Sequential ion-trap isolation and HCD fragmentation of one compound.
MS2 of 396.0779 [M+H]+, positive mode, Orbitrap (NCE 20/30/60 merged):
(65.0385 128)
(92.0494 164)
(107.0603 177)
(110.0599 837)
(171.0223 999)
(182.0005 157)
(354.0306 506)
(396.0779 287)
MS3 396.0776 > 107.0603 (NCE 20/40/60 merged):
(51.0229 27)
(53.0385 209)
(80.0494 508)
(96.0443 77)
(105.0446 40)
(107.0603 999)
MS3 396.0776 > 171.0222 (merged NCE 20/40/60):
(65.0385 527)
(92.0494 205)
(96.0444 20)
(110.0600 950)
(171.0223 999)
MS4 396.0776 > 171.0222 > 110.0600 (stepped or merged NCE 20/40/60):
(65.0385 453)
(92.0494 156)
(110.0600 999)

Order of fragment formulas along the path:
C17H19ClN3O4S+ -(C11H12ClNO4S)-> C6H7N2+
C17H19ClN3O4S+ -(C11H12ClNO2)-> C6H7N2O2S+
Formula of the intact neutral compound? C17H18ClN3O4S
In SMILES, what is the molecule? CC(C)N(Cc1ccccn1)S(=O)(=O)c1cc2c(cc1Cl)NC(=O)CO2
